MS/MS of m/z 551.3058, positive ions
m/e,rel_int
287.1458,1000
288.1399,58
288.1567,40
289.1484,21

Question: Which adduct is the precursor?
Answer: [2M+Na]+
Question: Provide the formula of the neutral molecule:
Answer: C13H20N4O2
Question: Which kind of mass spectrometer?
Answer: Bruker timsTOF Pro 2
Question: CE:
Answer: 20 eV
Question: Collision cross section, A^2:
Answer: 225.6
